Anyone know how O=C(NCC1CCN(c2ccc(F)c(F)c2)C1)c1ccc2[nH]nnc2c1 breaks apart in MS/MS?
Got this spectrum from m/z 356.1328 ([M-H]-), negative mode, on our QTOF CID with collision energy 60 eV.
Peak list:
tall, 30-100%:
90.035 [C6H4N-]
medium, 5-30%:
89.027,115.030,117.034,118.041 [C6H4N3-],173.046 [C8H5N4O-]
short, 0-5%:
118.045
CCS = 194.2
